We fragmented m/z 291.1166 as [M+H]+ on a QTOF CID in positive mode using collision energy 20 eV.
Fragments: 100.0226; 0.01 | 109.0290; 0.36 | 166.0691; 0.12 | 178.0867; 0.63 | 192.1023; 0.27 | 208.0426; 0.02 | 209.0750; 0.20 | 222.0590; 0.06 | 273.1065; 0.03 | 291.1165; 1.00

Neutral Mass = 290.1089
Formula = C15H18N2O2S
Rdbe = 8
Smiles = C1CCN(C(=O)c2occc2C)C(c2nc(C)cs2)C1
